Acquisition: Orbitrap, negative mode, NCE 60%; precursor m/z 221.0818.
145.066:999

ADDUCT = [M-H]-
FORMULA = C12H14O4
SMILES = Oc1ccc(C2(C(=O)O)CCOCC2)cc1
